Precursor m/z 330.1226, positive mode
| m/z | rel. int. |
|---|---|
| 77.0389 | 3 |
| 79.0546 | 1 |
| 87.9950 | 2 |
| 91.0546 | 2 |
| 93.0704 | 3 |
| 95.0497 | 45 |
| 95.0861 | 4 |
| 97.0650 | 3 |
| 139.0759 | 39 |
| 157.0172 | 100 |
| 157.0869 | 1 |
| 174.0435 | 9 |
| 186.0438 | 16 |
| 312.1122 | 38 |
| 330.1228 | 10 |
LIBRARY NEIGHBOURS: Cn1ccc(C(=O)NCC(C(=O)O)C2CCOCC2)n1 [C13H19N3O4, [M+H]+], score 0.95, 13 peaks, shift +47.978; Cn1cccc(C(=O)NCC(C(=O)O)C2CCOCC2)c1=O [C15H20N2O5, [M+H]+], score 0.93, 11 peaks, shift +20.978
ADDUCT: [M+H]+
FORMULA: C14H20ClN3O4
FRAGMENTS: 157.0172 C6H6ClN2O+, 139.0759 C8H11O2+, 95.0497 C6H7O+
SMILES: Cc1c(Cl)c(C(=O)NCC(C(=O)O)C2CCOCC2)nn1C
INSTRUMENT: Bruker timsTOF Pro 2
COLLISION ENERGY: stepped 20/40/60 eV
CCS: 174.6
